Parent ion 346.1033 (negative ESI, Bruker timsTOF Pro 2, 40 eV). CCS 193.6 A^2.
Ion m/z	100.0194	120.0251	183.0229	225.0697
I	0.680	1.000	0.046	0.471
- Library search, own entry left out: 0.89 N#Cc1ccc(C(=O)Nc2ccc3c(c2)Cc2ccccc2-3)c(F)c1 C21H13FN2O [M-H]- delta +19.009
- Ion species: [M-H]-
- What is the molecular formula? C17H18FN3O2S
- Annotated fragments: 225.0697 C10H13N2O2S-; 120.0251 C7H3FN-; 100.0194 C7H2N-
- Top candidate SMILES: CC(C)NS(=O)(=O)c1ccc(NCc2cc(C#N)ccc2F)cc1
